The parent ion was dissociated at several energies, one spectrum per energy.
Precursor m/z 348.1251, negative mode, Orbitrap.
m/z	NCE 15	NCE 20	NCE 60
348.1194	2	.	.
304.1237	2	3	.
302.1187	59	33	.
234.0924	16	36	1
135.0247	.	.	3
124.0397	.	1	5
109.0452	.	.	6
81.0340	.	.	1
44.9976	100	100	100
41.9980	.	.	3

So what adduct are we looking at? [M+HCOO]-
Elemental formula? C17H18FNO3
Suggested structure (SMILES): C(NC(=O)Cc1ccc(F)cc1)C(O)(c1ccco1)C1CC1
